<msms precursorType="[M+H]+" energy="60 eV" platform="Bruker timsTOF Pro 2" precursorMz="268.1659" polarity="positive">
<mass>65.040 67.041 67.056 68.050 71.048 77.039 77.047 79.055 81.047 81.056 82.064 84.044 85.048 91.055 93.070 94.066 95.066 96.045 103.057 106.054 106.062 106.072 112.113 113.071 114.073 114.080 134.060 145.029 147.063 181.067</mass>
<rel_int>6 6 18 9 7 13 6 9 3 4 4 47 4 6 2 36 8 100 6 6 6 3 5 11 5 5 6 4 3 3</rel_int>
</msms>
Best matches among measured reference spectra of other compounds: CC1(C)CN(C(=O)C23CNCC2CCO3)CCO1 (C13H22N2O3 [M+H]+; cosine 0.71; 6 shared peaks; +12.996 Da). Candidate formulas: C13H21N3O3 (+1.2 ppm), C8H22ClN7O (+4.4 ppm), C12H26ClNO3 (-5.6 ppm), C11H18FN7 (-8.0 ppm); 10 CHNOPSFCl formulas within 10 ppm. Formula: C13H21N3O3. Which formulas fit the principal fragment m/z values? 96.045 C5H6NO+, 94.066 C6H8N+, 84.044 C4H6NO+. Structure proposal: Cc1cc(CNC(=O)NC(C)C2CCCCO2)no1.
